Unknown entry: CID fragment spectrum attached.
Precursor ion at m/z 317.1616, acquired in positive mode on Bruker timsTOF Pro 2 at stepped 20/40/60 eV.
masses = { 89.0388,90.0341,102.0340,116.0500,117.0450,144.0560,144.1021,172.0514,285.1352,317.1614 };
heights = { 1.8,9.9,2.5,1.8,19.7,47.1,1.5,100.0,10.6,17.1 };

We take [M+H]+, so the intact neutral weighs 317.1616 - 1.0073 = 316.1543 Da.
Only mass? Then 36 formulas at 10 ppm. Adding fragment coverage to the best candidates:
C16H20N4O3 +2.5 ppm, 100%
C14H17FN8 -5.4 ppm, 94%
C16H20F4N2 -6.1 ppm, 94%
A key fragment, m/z 285.1352, matches C15H17N4O2+ derived from C16H20N4O3 and has no counterpart in C14H17FN8.
Top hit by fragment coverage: C16H20N4O3 [+2.5 ppm, RDBE 9]
Fragment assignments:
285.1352 C15H17N4O2+, loss of methanol (CH4O)
172.0514 C9H6N3O+, loss of C7H15NO2
144.0560 C8H6N3+, loss of C8H15NO3
90.0341 C6H4N+, loss of C10H17N3O3
Structural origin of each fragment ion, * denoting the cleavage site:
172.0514 *C(=O)c1ccc(-c2ncn[nH]2)cc1
144.0560 *c1ccc(-c2ncn[nH]2)cc1
Structure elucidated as COCC1CC(OC)CN1C(=O)c1ccc(-c2ncn[nH]2)cc1; its formula is C16H20N4O3.
Note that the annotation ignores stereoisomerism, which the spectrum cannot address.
